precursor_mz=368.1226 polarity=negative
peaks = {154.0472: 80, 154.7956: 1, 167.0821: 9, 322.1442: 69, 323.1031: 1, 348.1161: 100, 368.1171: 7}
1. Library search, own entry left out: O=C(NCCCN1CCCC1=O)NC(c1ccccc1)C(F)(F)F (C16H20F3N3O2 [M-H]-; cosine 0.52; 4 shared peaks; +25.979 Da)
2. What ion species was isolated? [M-H]-
3. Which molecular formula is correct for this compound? C17H18F3N3O3
4. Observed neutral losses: FH (hydrogen fluoride) to 348.1161
5. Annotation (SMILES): O=C(NCC(F)(F)c1cccc(F)c1)Nc1cc(C2CCOCC2)on1
6. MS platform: Bruker timsTOF Pro 2
7. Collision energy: 20 eV
8. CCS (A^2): 197.0
